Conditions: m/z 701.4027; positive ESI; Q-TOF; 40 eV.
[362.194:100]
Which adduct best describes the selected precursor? [2M+Na]+
Which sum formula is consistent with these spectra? C19H25N5O
